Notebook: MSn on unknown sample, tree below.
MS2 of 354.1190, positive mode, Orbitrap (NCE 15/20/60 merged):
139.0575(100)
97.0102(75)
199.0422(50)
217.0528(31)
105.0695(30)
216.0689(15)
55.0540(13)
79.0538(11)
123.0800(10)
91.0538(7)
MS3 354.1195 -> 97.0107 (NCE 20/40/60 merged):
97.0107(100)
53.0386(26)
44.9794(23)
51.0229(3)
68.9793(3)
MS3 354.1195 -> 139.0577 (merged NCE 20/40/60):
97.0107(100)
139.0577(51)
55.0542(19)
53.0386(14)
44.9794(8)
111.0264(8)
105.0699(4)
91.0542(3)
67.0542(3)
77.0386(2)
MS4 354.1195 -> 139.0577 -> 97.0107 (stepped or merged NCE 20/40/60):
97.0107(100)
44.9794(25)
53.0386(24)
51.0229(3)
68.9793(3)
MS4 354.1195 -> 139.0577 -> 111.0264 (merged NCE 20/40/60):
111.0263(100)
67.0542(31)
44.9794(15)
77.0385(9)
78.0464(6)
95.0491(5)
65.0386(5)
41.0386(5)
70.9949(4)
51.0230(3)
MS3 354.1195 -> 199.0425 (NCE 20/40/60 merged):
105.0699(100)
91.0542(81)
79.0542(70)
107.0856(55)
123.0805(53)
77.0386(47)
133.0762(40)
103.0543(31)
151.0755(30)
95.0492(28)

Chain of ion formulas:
C17H24NO3S2+ -(C9H13NO3S)-> C8H11S+ -(C3H6)-> C5H5S+
C17H24NO3S2+ -(C9H13NO3S)-> C8H11S+ -(C2H4)-> C6H7S+
C17H24NO3S2+ -(C8H13NS)-> C9H11O3S+
Q: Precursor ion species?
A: [M+H]+
Q: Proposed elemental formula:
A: C17H23NO3S2
Q: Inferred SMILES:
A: COc1cc(C)c(C)cc1S(=O)(=O)NCC(C)(C)c1ccsc1
